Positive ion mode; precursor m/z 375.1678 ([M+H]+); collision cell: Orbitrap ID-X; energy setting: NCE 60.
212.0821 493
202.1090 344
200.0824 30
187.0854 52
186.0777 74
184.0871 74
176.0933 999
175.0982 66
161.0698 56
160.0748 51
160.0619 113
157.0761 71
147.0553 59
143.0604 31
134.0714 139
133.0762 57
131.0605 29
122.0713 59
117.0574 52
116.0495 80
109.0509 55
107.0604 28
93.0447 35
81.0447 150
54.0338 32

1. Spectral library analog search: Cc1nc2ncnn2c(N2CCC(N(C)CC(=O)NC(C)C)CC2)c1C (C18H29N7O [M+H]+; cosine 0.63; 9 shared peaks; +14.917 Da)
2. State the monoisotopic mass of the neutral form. 374.1604
3. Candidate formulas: C19H18N8O (+0.4 ppm), C11H28ClN6O4P (+1.9 ppm), C14H27FO10 (+4.5 ppm); 44 CHNOPSFCl formulas within 5 ppm
4. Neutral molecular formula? C19H18N8O
5. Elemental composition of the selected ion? C19H19N8O+
6. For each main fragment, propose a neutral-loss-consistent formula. 212.0821 C12H10N3O+; 202.1090 C10H12N5+; 186.0777 C9H8N5+; 184.0871 C11H10N3+; 176.0933 C8H10N5+; 160.0619 C7H6N5+; 134.0714 C7H8N3+; 81.0447 C4H5N2+
7. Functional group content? pyridine; pyrimidine
8. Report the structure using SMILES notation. n12ncnc1nc(C)c(C)c2N1CC(n2nc(-c3ccncc3)ccc2=O)C1
